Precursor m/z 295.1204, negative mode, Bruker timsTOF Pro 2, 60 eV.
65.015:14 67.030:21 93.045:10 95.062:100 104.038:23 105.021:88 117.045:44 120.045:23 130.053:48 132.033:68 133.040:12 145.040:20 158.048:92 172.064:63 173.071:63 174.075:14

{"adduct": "[M-H]-", "candidate_formulas": "C13H25FO2S2 (-1.1 ppm), C16H16N4O2 (+1.2 ppm), C11H19F3N4S (-1.9 ppm), C11H16F4N4O (+5.6 ppm), C9H21N4O5P (+9.2 ppm); 28 CHNOPSFCl formulas within 10 ppm", "formula": "C16H16N4O2", "fragments": "158.048 C9H6N2O-; 132.033 C7H4N2O-; 95.062 C5H7N2-", "rdbe": "11", "groups": "amide, benzene ring, pyrazole", "smiles": "CCn1cc(C(=O)Nc2ccc3nc(C4CC4)oc3c2)cn1"}
